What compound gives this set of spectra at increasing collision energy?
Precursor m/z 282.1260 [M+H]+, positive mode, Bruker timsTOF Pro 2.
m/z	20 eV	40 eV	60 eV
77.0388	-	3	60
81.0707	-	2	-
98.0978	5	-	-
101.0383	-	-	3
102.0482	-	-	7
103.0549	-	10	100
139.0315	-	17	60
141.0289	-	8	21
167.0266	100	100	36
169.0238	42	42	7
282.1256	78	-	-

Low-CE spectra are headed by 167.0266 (C9H8ClO+); high-CE spectra are headed by 103.0549 (C8H7+).
Q: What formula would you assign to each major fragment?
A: 167.0266 C9H8ClO+, 139.0315 C8H8Cl+, 103.0549 C8H7+, 77.0388 C6H5+
Q: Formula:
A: C15H20ClNO2
Q: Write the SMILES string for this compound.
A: Cc1cc(Cl)c(C(=O)N2CCC(CCO)C2)cc1C
